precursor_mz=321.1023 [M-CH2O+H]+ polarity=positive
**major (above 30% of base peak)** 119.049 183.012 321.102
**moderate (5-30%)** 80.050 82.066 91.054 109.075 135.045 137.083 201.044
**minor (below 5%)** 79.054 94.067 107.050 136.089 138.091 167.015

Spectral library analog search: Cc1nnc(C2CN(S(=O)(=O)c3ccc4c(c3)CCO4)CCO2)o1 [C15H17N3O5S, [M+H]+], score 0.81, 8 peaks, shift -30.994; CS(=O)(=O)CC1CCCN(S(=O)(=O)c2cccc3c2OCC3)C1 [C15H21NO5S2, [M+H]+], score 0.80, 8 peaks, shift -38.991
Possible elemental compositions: C9H24Cl2N6O2S (-0.7 ppm), C12H25ClFO6P (-1.6 ppm), C15H18N4O4S (+2.0 ppm), C11H24ClFN2O5S (-6.5 ppm), C15H23FO4S2 (+9.7 ppm); 103 CHNOPSFCl formulas within 10 ppm
What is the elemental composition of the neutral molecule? C15H18N4O4S
Identify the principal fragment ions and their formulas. 183.012 C8H7O3S+; 119.049 C8H7O+; 82.066 C5H8N+
Detected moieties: methoxy; sulfonamide; benzene ring; pyrrolidine
What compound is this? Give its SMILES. COC1CN(S(=O)(=O)c2ccc3c(c2)CCO3)CC1c1c[nH]nn1
What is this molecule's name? 4-[(3S,4S)-1-(2,3-dihydro-1-benzofuran-5-sulfonyl)-4-methoxypyrrolidin-3-yl]-1H-1,2,3-triazole
Which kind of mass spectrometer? Bruker timsTOF Pro 2
Energy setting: 20/40/60 eV combined
Collision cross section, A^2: 175.2
